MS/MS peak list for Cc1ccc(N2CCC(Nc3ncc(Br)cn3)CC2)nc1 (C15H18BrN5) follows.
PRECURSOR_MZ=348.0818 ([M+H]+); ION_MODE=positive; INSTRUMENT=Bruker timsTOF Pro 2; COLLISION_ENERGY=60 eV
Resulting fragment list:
+++ over 30%: m/z 121.077 92.051
++ 5 to 30%: m/z 147.093 145.077 133.077 132.068
+ up to 5%: m/z 175.123 160.100 159.092 146.084 131.062 119.061 94.066
CCS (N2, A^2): 180.2
